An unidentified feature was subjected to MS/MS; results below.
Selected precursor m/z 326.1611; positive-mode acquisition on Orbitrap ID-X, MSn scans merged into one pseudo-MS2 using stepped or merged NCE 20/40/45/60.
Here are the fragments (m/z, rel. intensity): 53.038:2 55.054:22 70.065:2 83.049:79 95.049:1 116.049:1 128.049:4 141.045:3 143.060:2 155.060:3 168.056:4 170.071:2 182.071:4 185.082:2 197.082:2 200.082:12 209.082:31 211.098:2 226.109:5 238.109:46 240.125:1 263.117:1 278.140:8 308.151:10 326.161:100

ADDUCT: [M+H]+
FORMULA: C17H19N5O2
SMILES: Cc1nc(NCC2(O)CCOC2)c2cnn(-c3ccccc3)c2n1
